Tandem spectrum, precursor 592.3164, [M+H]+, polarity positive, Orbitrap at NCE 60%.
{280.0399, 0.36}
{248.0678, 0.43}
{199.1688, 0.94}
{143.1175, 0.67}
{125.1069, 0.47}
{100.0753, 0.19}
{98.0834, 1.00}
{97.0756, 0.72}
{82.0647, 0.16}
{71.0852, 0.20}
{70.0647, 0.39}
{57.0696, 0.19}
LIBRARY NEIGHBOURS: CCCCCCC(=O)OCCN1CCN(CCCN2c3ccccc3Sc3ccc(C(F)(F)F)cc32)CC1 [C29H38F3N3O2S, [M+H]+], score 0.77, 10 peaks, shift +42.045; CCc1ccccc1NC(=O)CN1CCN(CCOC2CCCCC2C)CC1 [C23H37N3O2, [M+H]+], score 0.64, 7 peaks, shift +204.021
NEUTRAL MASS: 591.3106
FORMULA: C32H44F3N3O2S
DIAGNOSTIC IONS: 57.0696 = butyl cation
SMILES: CCCCCCCCCC(=O)OCCN1CCN(CCCN2c3ccccc3Sc3ccc(C(F)(F)F)cc32)CC1
NAME: Fluphenazine decanoate
